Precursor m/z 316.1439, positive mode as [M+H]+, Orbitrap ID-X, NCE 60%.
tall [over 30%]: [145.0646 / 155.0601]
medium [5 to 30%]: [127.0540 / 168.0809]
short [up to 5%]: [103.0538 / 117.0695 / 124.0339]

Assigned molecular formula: C20H17N3O. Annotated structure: CC(=Nn1c(C)cc(C)c(C#N)c1=O)c1ccc2ccccc2c1. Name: 4,6-dimethyl-1-{[(1E)-1-(2-naphthyl)ethylidene]amino}-2-oxo-1,2-dihydropyridine-3-carbonitrile.
